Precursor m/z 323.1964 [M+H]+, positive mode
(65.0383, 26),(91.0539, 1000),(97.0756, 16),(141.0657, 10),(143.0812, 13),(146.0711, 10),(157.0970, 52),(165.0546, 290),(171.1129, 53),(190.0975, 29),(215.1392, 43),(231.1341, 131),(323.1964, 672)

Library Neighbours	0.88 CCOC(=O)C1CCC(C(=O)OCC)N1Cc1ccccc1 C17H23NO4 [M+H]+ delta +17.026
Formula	C17H26N2O4
Fragments	231.1341 C10H19N2O4+, 171.1129 C8H15N2O2+, 91.0539 C7H7+
Groups	alcohol, tertiary amine, carbamate, benzene ring, piperazine
Smiles	CCOC(=O)N1CCN(CC(O)COCc2ccccc2)CC1
Instrument	Orbitrap ID-X
Collision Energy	NCE 20/30/45/60 merged
